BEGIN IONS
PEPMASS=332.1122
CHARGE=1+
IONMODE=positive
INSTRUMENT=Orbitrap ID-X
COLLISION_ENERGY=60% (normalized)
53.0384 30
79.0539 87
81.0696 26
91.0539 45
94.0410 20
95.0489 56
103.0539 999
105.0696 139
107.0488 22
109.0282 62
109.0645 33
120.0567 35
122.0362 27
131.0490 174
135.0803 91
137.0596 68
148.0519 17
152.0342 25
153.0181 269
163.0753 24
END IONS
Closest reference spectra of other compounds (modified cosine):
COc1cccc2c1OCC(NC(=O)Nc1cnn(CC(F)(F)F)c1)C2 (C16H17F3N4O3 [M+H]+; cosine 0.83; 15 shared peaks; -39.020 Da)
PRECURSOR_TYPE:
[M+H]+
Possible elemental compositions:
C11H18FN7S2 (0.0 ppm), C12H26ClNO3S2 (+2.0 ppm), C17H17NO6 (-2.0 ppm), C10H14FN7O5 (+2.7 ppm), C10H22FN3O4S2 (+4.1 ppm); 30 CHNOPSFCl formulas within 5 ppm
Q: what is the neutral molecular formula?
C17H17NO6
Which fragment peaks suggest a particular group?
91.0539 = benzyl/tropylium
What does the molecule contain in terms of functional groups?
carboxylic acid, amide, methoxy, benzene ring, furan
Resolved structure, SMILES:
c1ccc2c(c1OC)OCC(NC(=O)c1cc(C)c(C(=O)O)o1)C2
